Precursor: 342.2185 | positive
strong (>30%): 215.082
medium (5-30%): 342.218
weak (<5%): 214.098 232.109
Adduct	[M+H]+
Formula	C20H27N3O2
Groups	amide; benzene ring; long alkyl chain
Smiles	O=C(CCCc1nnc(-c2ccccc2)o1)NC1CCCCCCC1
Instrument	Bruker timsTOF Pro 2
Collision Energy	20 eV
Ccs	195.0
